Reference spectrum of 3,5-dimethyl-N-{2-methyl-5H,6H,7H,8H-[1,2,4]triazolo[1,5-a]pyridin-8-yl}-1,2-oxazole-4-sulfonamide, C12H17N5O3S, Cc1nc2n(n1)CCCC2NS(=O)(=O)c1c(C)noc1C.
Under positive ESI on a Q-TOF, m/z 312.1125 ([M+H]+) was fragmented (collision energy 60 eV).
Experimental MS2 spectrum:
68.0499[100],69.0449[15],83.0485[2],84.0561[8],95.0606[7],
96.0564[5],98.0595[4],108.0814[3],117.9959[10],123.0661[8],
124.0880[8],136.0875[77],151.0966[5]
Ion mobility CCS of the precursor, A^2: 168.8
